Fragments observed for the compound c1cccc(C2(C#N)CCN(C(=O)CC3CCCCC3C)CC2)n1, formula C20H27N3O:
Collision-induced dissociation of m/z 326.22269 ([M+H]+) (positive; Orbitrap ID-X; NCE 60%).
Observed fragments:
<mass>171.09155 69.06966 55.05410 95.08528 188.11809 132.08055 97.10094 93.06962 159.09140 67.05405 144.08066 111.11656 79.05396 186.10246 145.07585 156.06805</mass>
<height>100 100 36 34 24 21 11 9 7 5 5 4 4 3 3 3</height>
<ion>"C11H11N2+" "C5H9+" "C4H7+" "C7H11+" "C11H14N3+" "C9H10N+" "C7H13+" "C7H9+" "C10H11N2+" "C5H7+" "C10H10N+" "C8H15+" "C6H7+" "C11H12N3+" "C9H9N2+" "C10H8N2+"</ion>
